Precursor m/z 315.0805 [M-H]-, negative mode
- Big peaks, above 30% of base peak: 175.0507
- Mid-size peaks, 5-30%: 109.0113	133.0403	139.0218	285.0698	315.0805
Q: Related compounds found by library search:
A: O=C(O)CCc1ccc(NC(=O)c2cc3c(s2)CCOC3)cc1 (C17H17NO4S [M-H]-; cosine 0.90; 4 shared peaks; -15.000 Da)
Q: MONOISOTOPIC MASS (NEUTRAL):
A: 316.0882
Q: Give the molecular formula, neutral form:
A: C16H16N2O3S
Q: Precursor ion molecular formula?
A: C16H15N2O3S-
Q: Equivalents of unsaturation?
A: 10
Q: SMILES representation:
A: CC(=O)Nc1cccc(NC(=O)c2cc3c(s2)CCOC3)c1
Q: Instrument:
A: Orbitrap ID-X
Q: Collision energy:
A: NCE 30%
